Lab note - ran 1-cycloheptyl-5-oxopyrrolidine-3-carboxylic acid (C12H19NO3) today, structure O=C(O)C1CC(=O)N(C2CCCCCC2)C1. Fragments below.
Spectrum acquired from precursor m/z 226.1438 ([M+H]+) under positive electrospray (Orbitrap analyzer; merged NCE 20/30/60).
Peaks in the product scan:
|| m/z || 相対強度 ||
|| 130.050 || 1.00 ||
|| 226.144 || 0.77 ||
|| 55.054 || 0.51 ||
|| 84.044 || 0.22 ||
|| 97.101 || 0.14 ||
|| 56.049 || 0.04 ||
|| 112.039 || 0.04 ||
|| 41.038 || 0.03 ||
|| 69.069 || 0.03 ||
